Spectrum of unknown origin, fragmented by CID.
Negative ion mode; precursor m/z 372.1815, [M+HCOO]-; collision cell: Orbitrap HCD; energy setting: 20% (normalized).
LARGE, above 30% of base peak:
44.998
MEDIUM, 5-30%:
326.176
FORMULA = C20H25NO3
SMILES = COc1cccc(CC(=O)NCC(C)(O)CCc2ccccc2)c1
